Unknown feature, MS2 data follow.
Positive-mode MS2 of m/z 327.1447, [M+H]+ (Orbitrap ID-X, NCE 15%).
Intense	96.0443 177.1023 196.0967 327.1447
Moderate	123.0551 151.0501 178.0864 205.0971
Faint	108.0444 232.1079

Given [M+H]+, one obtains M = 327.1447 - 1.0073 = 326.1374 Da.
Mass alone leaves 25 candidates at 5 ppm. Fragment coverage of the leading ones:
C17H18N4O3 -1.4 ppm, 100%
C9H20ClFN8O2 -2.3 ppm, 84%
C14H19FN4O4 -4.9 ppm, 100%
Result: C17H18N4O3 (-1.4 ppm, RDBE 11). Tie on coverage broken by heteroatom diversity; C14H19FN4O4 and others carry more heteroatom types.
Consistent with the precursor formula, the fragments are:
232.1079 C12H14N3O2+, loss of C5H5NO
96.0443 C5H6NO+, loss of C12H13N3O2
Best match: n1c(Cn2ccccc2=O)noc1-c1cccn(CC(C)C)c1=O [C17H18N4O3]
